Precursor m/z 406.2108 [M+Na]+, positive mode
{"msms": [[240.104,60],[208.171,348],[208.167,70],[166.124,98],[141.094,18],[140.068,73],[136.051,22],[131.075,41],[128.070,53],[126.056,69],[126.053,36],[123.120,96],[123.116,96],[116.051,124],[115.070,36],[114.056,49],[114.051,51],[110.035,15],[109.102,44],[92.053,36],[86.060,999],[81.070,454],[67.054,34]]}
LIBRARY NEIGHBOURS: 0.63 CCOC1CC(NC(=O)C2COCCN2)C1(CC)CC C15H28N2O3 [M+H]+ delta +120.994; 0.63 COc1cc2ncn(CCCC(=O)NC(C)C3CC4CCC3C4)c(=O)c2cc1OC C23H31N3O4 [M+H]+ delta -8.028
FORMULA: C22H29N3O3
FRAGMENTS: 208.171 C13H22NO+; 166.124 C10H16NO+; 131.075 C9H9N+; 109.102 C8H13+; 86.060 C4H8NO+; 81.070 C6H9+; 67.054 C5H7+
RDBE: 10
SMILES: COc1ccc(-c2noc(CCCC(=O)N3CCCC4CCCCC43)n2)cc1
INSTRUMENT: Bruker timsTOF Pro 2
COLLISION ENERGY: 60 eV
CCS: 203.7
